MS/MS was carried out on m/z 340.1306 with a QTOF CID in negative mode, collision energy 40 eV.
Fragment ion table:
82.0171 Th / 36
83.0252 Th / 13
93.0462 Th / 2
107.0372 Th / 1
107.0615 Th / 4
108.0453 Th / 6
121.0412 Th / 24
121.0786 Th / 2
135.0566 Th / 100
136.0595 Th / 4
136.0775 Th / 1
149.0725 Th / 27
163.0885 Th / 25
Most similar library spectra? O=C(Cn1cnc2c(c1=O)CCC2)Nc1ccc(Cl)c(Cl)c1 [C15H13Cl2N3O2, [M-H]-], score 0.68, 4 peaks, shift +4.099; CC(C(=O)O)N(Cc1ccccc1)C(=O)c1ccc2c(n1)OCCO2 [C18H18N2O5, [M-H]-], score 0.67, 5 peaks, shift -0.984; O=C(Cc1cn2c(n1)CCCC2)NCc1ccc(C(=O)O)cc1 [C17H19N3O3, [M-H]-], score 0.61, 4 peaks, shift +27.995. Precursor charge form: [M-H]-. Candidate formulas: C18H19N3O4 (+0.9 ppm), C18H22ClF2NO (+6.1 ppm), C7H20F4N7O2P (+7.8 ppm); 57 CHNOPSFCl formulas within 10 ppm. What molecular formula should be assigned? C18H19N3O4. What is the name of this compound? N-[(1,3-dioxaindan-5-yl)methyl]-2-(4-cyclobutyl-6-oxo-1,6-dihydropyrimidin-1-yl)acetamide. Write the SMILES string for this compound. O=C(Cn1cnc(C2CCC2)cc1=O)NCc1ccc2c(c1)OCO2.
